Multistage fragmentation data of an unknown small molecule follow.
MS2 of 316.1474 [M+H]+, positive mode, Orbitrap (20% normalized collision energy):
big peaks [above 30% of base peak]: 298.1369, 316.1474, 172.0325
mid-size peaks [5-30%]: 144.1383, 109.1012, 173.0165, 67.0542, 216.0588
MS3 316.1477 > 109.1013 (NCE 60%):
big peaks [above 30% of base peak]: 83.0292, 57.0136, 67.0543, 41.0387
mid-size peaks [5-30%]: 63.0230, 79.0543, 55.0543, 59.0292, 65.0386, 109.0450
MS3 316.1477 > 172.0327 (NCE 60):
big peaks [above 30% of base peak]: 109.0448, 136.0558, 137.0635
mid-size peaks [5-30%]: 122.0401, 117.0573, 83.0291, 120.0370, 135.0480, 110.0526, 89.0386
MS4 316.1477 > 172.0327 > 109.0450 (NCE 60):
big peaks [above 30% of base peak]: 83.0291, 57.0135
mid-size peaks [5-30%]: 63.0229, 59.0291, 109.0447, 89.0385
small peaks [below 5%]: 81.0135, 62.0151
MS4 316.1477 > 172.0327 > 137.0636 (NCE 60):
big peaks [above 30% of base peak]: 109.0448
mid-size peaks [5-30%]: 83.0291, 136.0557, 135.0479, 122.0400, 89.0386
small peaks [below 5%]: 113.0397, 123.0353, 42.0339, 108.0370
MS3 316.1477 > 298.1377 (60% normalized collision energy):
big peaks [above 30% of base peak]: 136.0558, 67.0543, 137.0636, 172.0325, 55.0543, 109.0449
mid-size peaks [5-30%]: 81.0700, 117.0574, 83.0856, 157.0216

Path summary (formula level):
C16H24ClFNO2+ -(C8H11ClFNO2)-> C8H13+
C16H24ClFNO2+ -(C8H16O2)-> C8H8ClFN+ -(CH2ClN)-> C7H6F+
C16H24ClFNO2+ -(C8H16O2)-> C8H8ClFN+ -(Cl)-> C8H8FN+
C16H24ClFNO2+ -(H2O)-> C16H22ClFNO+
Q: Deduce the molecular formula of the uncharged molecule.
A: C16H23ClFNO2
Q: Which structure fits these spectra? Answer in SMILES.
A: C1CCCCC1C(CO)NCC(O)c1ccc(F)cc1Cl
